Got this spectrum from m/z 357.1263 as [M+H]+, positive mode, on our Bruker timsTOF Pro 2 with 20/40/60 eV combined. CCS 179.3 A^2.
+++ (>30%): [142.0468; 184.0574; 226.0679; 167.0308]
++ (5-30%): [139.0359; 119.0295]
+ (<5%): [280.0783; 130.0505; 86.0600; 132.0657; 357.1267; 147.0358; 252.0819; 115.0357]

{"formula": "C16H18F2N2O5", "smiles": "CC(=O)NC(CC(=O)N1CCOCC1C(=O)O)c1c(F)cccc1F"}
